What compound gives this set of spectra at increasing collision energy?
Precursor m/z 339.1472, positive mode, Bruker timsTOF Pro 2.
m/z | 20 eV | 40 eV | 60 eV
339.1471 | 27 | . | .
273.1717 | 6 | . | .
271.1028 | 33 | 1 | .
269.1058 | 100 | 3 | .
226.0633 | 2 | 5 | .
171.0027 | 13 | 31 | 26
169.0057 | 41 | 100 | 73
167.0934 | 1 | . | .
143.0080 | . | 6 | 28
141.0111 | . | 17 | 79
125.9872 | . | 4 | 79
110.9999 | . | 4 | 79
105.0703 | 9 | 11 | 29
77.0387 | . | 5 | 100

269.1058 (C13H18ClN2O2+) is most intense at low collision energy but is overtaken by 77.0387 (C6H5+) at high collision energy.
{"adduct": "[M+H]+", "formula": "C17H23ClN2O3", "smiles": "COc1cc(C(=O)N2CCCN(C(=O)C(C)C)CC2)ccc1Cl"}
